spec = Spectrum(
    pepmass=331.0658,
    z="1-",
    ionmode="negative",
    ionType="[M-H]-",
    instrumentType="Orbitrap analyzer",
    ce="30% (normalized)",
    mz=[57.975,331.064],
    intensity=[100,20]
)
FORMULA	C18H12N4OS
GROUPS	benzene ring, pyrimidine
NAME	SCR7 pyrazine
SMILES	O=c1[nH]c(=S)[nH]c2nc(-c3ccccc3)c(-c3ccccc3)nc12
